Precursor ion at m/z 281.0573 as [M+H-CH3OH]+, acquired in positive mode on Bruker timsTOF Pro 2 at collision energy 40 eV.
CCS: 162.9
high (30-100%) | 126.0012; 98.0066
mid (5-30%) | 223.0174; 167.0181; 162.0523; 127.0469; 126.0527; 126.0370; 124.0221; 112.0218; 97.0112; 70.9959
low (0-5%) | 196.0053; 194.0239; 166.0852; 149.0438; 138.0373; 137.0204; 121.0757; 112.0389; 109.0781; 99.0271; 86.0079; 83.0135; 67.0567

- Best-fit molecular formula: C11H15F3N2O3S
- Tentative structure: COCCN(CC(F)(F)F)C(=O)c1scnc1COC
